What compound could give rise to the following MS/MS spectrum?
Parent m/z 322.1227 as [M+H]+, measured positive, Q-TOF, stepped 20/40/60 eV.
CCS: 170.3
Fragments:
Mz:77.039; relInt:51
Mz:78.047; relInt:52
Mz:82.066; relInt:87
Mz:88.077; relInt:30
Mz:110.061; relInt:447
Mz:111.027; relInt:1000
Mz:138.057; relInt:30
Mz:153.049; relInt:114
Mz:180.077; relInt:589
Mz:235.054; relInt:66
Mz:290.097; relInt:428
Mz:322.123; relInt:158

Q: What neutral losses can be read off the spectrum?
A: CH4O (methanol) to 290.097
Q: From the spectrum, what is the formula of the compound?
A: C15H19N3O3S
Q: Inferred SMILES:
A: COCCN1CC(c2nc(Cc3ccc(C)s3)no2)CC1=O
Q: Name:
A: 1-(2-methoxyethyl)-4-{3-[(5-methylthiophen-2-yl)methyl]-1,2,4-oxadiazol-5-yl}pyrrolidin-2-one
